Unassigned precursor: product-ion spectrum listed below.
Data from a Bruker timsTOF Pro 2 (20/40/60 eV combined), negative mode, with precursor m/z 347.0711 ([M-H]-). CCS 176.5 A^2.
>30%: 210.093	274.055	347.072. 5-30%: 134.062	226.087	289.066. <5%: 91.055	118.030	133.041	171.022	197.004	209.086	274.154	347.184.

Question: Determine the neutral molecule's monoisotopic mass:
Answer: 348.0780
Question: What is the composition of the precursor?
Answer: C16H15N2O5S-
Question: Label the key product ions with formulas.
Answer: 289.066 C14H13N2O3S-, 274.055 C14H12NO3S-, 210.093 C14H12NO-, 197.004 C7H5N2O3S-, 134.062 C8H8NO-
Question: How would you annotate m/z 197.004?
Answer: C7H5N2O3S-
Question: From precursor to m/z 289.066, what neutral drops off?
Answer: C2H2O2
Question: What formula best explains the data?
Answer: C16H16N2O5S
Question: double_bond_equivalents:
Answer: 10
Question: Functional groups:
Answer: carboxylic acid; amide; sulfonamide; benzene ring
Question: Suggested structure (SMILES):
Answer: Cc1ccccc1C(=O)Nc1cccc(S(=O)(=O)NCC(=O)O)c1
